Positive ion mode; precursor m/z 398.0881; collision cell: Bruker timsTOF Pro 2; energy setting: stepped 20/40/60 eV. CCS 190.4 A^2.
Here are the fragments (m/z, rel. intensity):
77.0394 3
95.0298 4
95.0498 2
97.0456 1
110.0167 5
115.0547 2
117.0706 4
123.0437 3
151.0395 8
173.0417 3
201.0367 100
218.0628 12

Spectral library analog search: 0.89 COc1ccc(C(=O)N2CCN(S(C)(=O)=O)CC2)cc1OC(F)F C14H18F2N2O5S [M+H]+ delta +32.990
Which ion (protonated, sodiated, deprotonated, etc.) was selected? [M+H]+
Provide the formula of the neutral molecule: C18H17F2NO5S
Q: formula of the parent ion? C18H18F2NO5S+
Assigned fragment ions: 218.0628 C9H10F2NO3+, 151.0395 C8H7O3+
The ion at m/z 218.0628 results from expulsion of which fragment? C9H8O2S
Structure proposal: c1(OC(F)F)cc(C(=O)NC2CS(=O)(=O)Cc3ccccc32)ccc1OC
Compound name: 3-(difluoromethoxy)-N-(2,2-dioxo-3,4-dihydro-1H-2lambda6-benzothiopyran-4-yl)-4-methoxybenzamide
